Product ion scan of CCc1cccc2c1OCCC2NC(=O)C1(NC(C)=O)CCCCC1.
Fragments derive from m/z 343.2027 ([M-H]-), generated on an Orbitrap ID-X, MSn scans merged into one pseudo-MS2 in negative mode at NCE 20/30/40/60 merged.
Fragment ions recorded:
MODERATE	134.0738	41.9983	141.1034
INTENSE	301.1922	343.2042	148.0768	230.1551	146.0611
